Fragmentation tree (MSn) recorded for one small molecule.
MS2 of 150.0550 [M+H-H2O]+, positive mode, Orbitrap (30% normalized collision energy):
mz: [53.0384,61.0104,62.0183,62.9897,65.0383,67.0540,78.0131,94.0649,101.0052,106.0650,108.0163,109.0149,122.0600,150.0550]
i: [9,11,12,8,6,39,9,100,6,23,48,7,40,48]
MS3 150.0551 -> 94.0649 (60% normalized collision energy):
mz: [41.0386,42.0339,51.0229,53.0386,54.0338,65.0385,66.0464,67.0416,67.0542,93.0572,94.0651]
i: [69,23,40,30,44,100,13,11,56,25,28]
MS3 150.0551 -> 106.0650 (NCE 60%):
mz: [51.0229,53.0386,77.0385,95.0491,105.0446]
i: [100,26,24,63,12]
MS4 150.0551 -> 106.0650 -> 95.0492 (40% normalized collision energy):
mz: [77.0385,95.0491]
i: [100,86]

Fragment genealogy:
C8H8NO2+ -(C2O2)-> C6H8N+
C8H8NO2+ -(CO2)-> C7H8N+
Anyone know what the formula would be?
C8H9NO3
Which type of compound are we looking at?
Organoheterocyclic compounds > Pyridines and derivatives > Pyridine carboxaldehydes
Output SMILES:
C(=O)c1c(CO)cnc(C)c1O
Q: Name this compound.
pyridoxal
Where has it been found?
Homo sapiens
